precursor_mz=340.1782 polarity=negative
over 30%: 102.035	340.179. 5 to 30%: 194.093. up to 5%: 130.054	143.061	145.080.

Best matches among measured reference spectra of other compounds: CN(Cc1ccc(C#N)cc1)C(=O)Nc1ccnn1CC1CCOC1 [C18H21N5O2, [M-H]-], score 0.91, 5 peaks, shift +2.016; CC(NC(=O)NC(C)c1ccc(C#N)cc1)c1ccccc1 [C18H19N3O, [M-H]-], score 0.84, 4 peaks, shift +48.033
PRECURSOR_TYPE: [M-H]-
Formula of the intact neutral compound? C18H23N5O2
Which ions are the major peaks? 194.093 C9H12N3O2-; 102.035 C7H4N-
Which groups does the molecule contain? nitrile, urea, benzene ring
Annotated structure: CC(C)c1noc(CCCNC(=O)N(C)Cc2ccc(C#N)cc2)n1
Instrument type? Bruker timsTOF Pro 2
Energy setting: stepped 20/40/60 eV
Collision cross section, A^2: 193.4
